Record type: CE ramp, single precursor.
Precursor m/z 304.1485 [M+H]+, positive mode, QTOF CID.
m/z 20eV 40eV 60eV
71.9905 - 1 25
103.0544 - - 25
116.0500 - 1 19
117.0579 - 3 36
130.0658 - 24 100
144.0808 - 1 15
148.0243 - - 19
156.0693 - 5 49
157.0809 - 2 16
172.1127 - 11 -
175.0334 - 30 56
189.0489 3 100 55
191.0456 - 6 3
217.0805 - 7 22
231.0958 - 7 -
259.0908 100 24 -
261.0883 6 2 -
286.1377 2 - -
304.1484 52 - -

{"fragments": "259.0908 C14H15N2OS+; 217.0805 C12H13N2S+; 189.0489 C10H9N2S+; 175.0334 C9H7N2S+; 103.0544 C8H7+; 71.9905 C2H2NS+", "formula": "C16H21N3OS", "smiles": "CCNC(=O)CSc1nccn1-c1ccc(C(C)C)cc1"}
